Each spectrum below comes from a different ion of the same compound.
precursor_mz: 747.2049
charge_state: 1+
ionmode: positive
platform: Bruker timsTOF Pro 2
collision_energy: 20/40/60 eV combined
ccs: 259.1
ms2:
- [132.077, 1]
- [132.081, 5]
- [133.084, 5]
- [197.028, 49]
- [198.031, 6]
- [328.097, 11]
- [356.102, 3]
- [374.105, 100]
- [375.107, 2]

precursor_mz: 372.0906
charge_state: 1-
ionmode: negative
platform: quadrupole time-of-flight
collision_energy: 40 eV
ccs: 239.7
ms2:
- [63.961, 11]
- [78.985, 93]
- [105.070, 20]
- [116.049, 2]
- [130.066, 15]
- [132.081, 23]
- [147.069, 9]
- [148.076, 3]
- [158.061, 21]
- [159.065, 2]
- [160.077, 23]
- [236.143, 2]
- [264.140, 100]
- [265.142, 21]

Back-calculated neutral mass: 373.0988 from 747.2049 as [2M+H]+, 373.0979 from 372.0906 as [M-H]-.
{"formula": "C19H19NO5S", "fragments": "from the [2M+H]+ precursor, 374.105 C19H20NO5S+; 197.028 C9H9O3S+; 132.081 C9H10N+", "smiles": "c1cccc2c1CN(C(=O)c1cccc(CS(C)(=O)=O)c1)C(C(=O)O)C2"}
